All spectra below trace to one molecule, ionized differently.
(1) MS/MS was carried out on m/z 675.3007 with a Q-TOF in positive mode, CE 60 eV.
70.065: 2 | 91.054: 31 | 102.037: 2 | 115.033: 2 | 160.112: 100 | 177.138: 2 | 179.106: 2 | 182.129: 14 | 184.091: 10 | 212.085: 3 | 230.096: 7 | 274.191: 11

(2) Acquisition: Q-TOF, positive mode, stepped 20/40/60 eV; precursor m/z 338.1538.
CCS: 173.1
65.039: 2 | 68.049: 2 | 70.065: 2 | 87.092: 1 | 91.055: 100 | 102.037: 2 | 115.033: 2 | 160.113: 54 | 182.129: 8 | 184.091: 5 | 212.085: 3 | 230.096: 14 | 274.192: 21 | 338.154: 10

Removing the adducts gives 337.1467 from 675.3007 as [2M+H]+, 337.1465 from 338.1538 as [M+H]+.
Predicted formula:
C16H23N3O3S
Fragment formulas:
from the [2M+H]+ precursor, 182.129 C9H16N3O+; 91.054 C7H7+
Q: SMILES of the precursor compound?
O=C(C1CCCN1S(=O)(=O)Cc1ccccc1)N1CCNCC1
Identity:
1-(1-phenylmethanesulfonylpyrrolidine-2-carbonyl)piperazine
